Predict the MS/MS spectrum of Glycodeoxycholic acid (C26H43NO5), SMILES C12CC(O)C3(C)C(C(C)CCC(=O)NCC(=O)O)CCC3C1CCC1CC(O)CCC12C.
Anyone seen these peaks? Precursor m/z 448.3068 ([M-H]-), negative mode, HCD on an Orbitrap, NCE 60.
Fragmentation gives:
m/z, int, annotation
72.0449, 22, C3H6NO-
74.0242, 1000, C2H4NO2-
402.3000, 61, C25H40NO3-
404.3156, 25, C25H42NO3-
448.3050, 21, C26H42NO5-
